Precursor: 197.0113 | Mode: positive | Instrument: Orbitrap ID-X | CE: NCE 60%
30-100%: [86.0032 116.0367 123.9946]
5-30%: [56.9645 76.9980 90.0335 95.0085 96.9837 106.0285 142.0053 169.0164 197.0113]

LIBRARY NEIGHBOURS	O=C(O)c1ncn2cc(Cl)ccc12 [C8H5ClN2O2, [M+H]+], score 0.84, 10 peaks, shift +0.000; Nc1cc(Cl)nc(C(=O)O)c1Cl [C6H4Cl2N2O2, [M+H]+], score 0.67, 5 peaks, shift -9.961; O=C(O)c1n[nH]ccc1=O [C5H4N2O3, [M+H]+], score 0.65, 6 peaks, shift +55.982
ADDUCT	[M+H]+
NEUTRAL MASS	196.0040
CANDIDATE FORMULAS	C8H5ClN2O2 (+0.3 ppm), C5H8O6S (-0.7 ppm), C7H5N2O3P (+1.2 ppm), C6HFN4O3 (+3.9 ppm), C4H3F3N4S (+5.0 ppm)
FORMULA	C8H5ClN2O2
PRECURSOR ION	C8H6ClN2O2+
NEUTRAL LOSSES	CO (carbon monoxide) to 169.0164
GROUPS	carboxylic acid, pyridine, pyrazole, aryl chloride
SMILES	O=C(O)c1cc2c(Cl)cccn2n1
